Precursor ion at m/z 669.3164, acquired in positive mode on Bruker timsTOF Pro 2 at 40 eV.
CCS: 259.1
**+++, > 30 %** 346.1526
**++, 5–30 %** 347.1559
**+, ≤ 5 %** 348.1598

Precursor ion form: [2M+Na]+. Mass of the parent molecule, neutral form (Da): 323.1634. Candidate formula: C19H21N3O2. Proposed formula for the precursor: C38H42N6NaO4+. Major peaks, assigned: 346.1526 C19H21N3NaO2+. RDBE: 11.
